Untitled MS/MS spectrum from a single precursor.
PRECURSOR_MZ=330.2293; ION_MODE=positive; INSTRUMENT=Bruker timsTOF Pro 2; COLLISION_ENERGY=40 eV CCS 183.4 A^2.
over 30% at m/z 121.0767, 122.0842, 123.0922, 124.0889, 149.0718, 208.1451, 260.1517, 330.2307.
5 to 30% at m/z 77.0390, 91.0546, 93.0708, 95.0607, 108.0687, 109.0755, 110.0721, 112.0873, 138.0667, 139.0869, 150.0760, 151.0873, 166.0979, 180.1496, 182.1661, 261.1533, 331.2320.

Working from [M+H]+: M = 330.2293 - 1.0073 = 329.2220 Da.
11 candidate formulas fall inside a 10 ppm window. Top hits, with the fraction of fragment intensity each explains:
C10H29ClFN9 +0.5 ppm, 54%
C18H27N5O +1.4 ppm, 93%
C15H28FN5O2 -2.1 ppm, 65%
C16H32N3O2P -3.6 ppm, 65%
C15H31N5OS -8.8 ppm, 64%
C18H27N5O accounts for the largest share of fragment intensity and is selected (+1.4 ppm, RDBE 8).
Fragment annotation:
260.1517 C13H18N5O+, loss of C5H10
149.0718 C8H9N2O+, loss of C10H19N3
123.0922 C7H11N2+, loss of C11H17N3O
122.0842 C7H10N2+, loss of C11H18N3O
121.0767 C7H9N2+, loss of C11H19N3O
So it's C(C)c1nnc(C)cc1C(=O)Nc1cnn(CCC(C)C)c1CC, which fits C18H27N5O.
